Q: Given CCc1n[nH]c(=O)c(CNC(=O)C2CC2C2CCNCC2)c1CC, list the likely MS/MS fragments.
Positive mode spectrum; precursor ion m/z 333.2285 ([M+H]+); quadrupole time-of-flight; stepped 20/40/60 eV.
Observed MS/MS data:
152.108 = 999 [C9H14NO+]
333.230 = 854 [C18H29N4O2+]
165.103 = 376 [C9H13N2O+]
182.129 = 125 [C9H16N3O+]
137.108 = 119 [C8H13N2+]
108.082 = 76 [C7H10N+]
84.045 = 75 [C4H6NO+]
96.082 = 59 [C6H10N+]
82.066 = 49 [C5H8N+]
124.076 = 36 [C7H10NO+]
109.079 = 36
304.203 = 35 [C17H26N3O2+]
95.086 = 33 [C7H11+]
124.113 = 26 [C8H14N+]
123.082 = 23 [C8H11O+]
110.097 = 23 [C7H12N+]
